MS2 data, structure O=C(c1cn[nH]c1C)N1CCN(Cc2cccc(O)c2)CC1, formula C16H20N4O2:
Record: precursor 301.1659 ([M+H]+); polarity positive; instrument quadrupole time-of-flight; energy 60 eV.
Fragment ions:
Peak m/z	relative abundance	assignment
77.039	215	C6H5+
79.055	77	C6H7+
82.029	76	C4H4NO+
107.050	500	C7H7O+
109.040	999	C5H5N2O+
CCS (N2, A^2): 179.1
